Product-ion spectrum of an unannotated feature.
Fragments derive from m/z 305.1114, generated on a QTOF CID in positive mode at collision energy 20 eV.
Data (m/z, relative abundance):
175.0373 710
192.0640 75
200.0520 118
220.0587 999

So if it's [M+H]+, the molecule itself is 305.1114 - 1.0073 = 304.1041 Da.
Candidates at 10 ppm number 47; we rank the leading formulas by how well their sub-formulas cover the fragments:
C8H21N2O8P +1.9 ppm, 100%
C13H15F3N2O3 +2.1 ppm, 100%
C9H17N6O4P -2.5 ppm, 100%
C11H12N8O3 +2.9 ppm, 100%
Coverage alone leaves C13H15F3N2O3 and C11H12N8O3 tied. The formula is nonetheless C13H15F3N2O3 (+2.1 ppm, RDBE 6).
Given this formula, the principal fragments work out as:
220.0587 C9H9F3NO2+, loss of C4H7NO
200.0520 C9H8F2NO2+, loss of C4H8FNO
192.0640 C8H9F3NO+, loss of C5H7NO2
175.0373 C8H6F3O+, loss of C5H10N2O2
We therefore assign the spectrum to CCCNC(=O)NC(=O)COc1cccc(C(F)(F)F)c1, a compound of formula C13H15F3N2O3.
